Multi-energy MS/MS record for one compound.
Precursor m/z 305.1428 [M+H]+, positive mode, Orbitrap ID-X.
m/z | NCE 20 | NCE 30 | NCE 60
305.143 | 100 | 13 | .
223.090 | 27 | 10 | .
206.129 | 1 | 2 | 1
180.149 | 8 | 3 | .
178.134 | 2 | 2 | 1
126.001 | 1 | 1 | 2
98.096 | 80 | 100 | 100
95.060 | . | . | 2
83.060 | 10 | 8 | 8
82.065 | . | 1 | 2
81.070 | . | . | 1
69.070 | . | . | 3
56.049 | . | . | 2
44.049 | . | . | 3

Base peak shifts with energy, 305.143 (C15H21N4OS+) first, then 98.096 (C6H12N+) at the top of the ramp.
- Top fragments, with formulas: 223.090 C11H15N2OS+; 98.096 C6H12N+
- Assigned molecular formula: C15H20N4OS
- Translate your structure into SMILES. Cc1nccn1CC1CCN(C(=O)Nc2cccs2)CC1
